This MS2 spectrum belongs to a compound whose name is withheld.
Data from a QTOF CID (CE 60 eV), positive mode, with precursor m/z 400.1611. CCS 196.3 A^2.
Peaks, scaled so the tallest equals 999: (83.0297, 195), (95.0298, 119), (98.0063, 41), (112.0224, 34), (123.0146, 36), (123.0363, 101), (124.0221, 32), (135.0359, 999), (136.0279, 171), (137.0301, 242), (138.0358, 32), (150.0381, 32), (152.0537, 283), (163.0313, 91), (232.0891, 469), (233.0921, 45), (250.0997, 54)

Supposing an [M+H]+ ion, M works out to 400.1611 - 1.0073 = 399.1538 Da.
Formula: C20H22FN5OS, +2.3 ppm, RDBE 12 (one of 111 candidates at 10 ppm).
How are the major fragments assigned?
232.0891 C12H11FN3O+, loss of C8H12N2S
124.0221 C6H6NS+, loss of C14H17FN4O
98.0063 C4H4NS+, loss of C16H19FN4O
95.0298 C6H4F+, loss of C14H19N5OS
Cleavage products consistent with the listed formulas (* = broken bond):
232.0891 *C(=O)c1nc(CCC)n(-c2ccccc2F)n1
98.0063 *C(*)c1nccs1
95.0298 *c1ccccc1F
ID: N1(C(=O)c2nc(CCC)n(-c3ccccc3F)n2)CCCC(c2nccs2)C1  FORMULA: C20H22FN5OS
